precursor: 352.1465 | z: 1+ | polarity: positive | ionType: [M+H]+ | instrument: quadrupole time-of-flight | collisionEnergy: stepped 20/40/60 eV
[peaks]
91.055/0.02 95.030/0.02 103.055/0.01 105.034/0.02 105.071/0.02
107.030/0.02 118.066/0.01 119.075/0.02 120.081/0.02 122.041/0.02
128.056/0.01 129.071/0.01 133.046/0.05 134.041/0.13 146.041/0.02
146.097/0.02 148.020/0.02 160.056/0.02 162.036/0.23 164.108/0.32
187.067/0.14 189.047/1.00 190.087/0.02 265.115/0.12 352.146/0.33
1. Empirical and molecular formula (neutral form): C20H18FN3O2
2. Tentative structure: O=C(c1c[nH]nc1-c1ccc(F)cc1)N1CCOC(c2ccccc2)C1
